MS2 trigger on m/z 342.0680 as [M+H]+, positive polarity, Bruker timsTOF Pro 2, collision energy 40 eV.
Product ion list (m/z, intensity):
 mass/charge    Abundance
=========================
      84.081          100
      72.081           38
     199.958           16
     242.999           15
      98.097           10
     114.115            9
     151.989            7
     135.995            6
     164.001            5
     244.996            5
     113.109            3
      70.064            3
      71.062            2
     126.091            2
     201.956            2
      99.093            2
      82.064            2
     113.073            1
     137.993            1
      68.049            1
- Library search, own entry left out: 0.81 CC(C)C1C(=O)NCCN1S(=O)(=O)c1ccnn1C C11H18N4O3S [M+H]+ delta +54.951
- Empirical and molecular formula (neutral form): C14H16ClN3O3S
- Inferred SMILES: c1c(Cl)ccc(S(=O)(=O)N2CCNC(=O)C2CCC)c1C#N
